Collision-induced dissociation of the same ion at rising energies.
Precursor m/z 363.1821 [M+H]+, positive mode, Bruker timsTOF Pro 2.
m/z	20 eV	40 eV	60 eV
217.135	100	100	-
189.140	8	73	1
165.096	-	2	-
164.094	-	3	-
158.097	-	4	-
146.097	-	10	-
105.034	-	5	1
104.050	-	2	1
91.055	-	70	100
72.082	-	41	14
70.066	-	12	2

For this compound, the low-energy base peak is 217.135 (C13H17N2O+) and the high-energy base peak is 91.055 (C7H7+).
formula	C21H22N4O2
smiles	CN(Cc1noc(-c2ccccc2)n1)C1CCN(Cc2ccccc2)C1=O
